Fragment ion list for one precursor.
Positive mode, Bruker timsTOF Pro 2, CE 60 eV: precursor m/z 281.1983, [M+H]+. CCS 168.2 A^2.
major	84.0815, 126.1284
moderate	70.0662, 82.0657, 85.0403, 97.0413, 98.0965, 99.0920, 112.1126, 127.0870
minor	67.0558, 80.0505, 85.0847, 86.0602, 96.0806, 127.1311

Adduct [M+H]+ -> M = 281.1983 - 1.0073 = 280.1910 Da
The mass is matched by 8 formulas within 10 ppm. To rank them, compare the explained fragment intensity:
C14H24N4O2 +3.9 ppm, 92%
C9H22F2N8 -9.0 ppm, 79%
C11H25FN4O3 -0.2 ppm, 78%
Taking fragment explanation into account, C14H24N4O2 ranks highest (+3.9 ppm; RDBE 5).
Key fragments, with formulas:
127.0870 C6H11N2O+, loss of C8H14N2O
126.1284 C8H16N+, loss of C6H9N3O2
98.0965 C6H12N+, loss of C8H13N3O2
84.0815 C5H10N+, loss of C9H15N3O2
82.0657 C5H8N+, loss of C9H17N3O2
Rough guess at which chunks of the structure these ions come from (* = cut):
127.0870 *C(=O)NCC1CCCN1*
126.1284 *CC1CCCN1CCC
Identified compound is 1-(3,5-dimethyl-1,2-oxazol-4-yl)-3-{[(2S)-1-propylpyrrolidin-2-yl]methyl}urea; C14H24N4O2; CCCN1CCCC1CNC(=O)Nc1c(C)noc1C
